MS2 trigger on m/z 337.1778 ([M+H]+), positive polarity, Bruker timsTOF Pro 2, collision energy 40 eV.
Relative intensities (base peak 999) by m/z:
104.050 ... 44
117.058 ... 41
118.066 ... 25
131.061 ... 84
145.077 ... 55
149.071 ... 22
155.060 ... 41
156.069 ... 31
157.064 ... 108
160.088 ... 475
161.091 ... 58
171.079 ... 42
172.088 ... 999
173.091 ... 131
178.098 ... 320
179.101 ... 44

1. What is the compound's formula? C18H20N6O
2. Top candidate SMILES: CN(C)C(=O)c1ccnc(NCc2cn(C)nc2-c2ccncc2)c1
